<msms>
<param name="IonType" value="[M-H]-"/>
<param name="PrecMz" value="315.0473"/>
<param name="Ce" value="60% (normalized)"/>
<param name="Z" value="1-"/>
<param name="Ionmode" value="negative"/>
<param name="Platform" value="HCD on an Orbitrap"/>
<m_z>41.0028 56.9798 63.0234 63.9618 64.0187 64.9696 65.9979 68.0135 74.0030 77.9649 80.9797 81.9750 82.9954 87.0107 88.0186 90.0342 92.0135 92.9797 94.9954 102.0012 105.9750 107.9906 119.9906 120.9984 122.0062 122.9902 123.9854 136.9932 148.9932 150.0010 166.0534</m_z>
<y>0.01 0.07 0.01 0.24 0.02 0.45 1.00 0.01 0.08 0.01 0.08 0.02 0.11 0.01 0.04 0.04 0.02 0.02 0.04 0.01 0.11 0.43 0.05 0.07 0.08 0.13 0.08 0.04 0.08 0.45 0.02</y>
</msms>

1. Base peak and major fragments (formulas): 150.0010 C7H4NOS-; 148.9932 C7H3NOS-; 122.0062 C6H4NS-; 82.9954 C4H3S-; 80.9797 C4HS-; 65.9979 C3NO-; 64.9696 HO2S-; 63.9618 O2S-
2. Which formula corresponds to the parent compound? C12H16N2O4S2
3. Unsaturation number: 6
4. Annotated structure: CCOCCCNS(=O)(=O)c1cc(-c2ccno2)cs1
